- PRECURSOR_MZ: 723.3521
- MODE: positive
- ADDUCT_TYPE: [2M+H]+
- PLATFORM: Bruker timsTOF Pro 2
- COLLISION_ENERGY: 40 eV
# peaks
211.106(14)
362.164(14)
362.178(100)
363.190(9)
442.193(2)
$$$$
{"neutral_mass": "361.1714", "formula": "C18H21F2N5O"}
